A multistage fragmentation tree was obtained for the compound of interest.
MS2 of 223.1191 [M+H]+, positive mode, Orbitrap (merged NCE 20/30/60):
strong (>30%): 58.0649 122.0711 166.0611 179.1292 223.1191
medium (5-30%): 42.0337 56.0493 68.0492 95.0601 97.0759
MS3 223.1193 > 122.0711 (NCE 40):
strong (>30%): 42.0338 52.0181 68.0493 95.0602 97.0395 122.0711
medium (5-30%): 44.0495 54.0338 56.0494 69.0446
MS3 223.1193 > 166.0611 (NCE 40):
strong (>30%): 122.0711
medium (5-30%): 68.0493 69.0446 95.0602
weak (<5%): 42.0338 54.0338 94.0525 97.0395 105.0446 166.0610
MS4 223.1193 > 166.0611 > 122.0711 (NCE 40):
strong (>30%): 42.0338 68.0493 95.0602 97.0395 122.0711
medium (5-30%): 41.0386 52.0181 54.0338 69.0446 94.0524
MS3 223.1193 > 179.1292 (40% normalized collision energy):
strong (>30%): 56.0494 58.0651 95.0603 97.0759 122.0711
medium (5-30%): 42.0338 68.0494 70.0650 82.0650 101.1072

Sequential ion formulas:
C10H15N4O2+ -(C4H7NO2)-> C6H8N3+
C10H15N4O2+ -(C3H7N)-> C7H8N3O2+ -(CO2)-> C6H8N3+
C10H15N4O2+ -(CO2)-> C9H15N4+
What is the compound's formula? C10H14N4O2. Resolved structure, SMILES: c1(C(=O)O)cnc(N2CCN(C)CC2)cn1.
